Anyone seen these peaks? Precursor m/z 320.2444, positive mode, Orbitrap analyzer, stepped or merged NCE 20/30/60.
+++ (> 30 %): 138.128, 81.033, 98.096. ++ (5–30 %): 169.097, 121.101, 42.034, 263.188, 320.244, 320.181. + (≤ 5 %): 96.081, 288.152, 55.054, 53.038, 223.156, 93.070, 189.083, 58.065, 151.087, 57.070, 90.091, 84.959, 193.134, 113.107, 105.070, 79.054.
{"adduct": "[M+H]+", "formula": "C17H29N5O", "fragments": "263.188 C14H23N4O+, 138.128 C9H16N+, 121.101 C9H13+, 98.096 C6H12N+, 96.081 C6H10N+, 55.054 C4H7+, 53.038 C4H5+, 42.034 C2H4N+", "rdbe": "6", "smiles": "CC1(C)CC(=NNC(=O)c2cc(C(C)(C)C)[nH]n2)CC(C)(C)N1"}
